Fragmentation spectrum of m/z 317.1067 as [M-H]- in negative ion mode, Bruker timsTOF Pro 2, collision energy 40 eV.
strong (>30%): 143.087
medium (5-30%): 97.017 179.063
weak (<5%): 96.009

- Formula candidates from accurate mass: C10H18F4N4OS (+0.7 ppm), C17H19ClN2O2 (+1.5 ppm), C11H21ClF2N2O4 (-5.7 ppm), C9H16FN8O2P (+6.9 ppm), C12H19FN4O3S (-7.0 ppm); 61 CHNOPSFCl formulas within 10 ppm
- Top-ranked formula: C17H19ClN2O2
- Formula, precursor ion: C17H18ClN2O2-
- Structure, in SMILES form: Cc1cc(CNC(=O)C2(c3ccc(Cl)cc3)CCCC2)on1
- Chemical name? 1-(4-chlorophenyl)-N-[(3-methyl-1,2-oxazol-5-yl)methyl]cyclopentane-1-carboxamide
